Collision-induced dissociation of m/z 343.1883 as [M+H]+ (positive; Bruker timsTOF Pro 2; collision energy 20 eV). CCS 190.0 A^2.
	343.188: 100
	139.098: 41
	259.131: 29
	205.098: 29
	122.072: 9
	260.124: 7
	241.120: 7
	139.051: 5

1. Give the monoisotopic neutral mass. 342.1804
2. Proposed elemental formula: C17H22N6O2
3. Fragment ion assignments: 259.131 C12H15N6O+, 205.098 C11H13N2O2+, 139.098 C6H11N4+
4. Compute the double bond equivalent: 10
5. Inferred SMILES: CC(C)(C)C(=O)Nc1ccncc1C(=O)NC1CCCn2ncnc21
